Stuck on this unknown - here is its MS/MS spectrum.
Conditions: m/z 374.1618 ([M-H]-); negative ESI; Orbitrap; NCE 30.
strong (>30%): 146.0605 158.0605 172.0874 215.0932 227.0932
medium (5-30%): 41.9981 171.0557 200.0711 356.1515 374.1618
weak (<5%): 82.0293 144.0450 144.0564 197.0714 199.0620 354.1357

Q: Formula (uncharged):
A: C21H21N5O2
Q: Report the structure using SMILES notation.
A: O=C(CCC1Cc2ccccc2NC1=O)NCc1ccc(-n2ccnc2)nc1
